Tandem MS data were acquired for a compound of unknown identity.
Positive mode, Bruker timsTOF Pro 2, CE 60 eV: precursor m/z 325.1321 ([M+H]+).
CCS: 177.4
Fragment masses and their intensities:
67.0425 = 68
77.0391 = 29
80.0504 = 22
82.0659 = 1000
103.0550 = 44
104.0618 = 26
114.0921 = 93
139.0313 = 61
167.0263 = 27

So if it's [M+H]+, the molecule itself is 325.1321 - 1.0073 = 324.1248 Da.
49 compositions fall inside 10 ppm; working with C16H21ClN2O3 (+2.3 ppm; RDBE 7).
Fragment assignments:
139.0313 C8H8Cl+, loss of C8H14N2O3
114.0921 C6H12NO+, loss of C10H10ClNO2
103.0550 C8H7+, loss of C8H15ClN2O3
82.0659 C5H8N+, loss of C11H14ClNO3
67.0425 C4H5N+, loss of C12H17ClNO3
These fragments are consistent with (2S,4S)-N-[(5-chloro-2,3-dihydro-1-benzofuran-7-yl)methyl]-4-methoxy-1-methylpyrrolidine-2-carboxamide, C16H21ClN2O3 (COC1CC(C(=O)NCc2cc(Cl)cc3c2OCC3)N(C)C1).
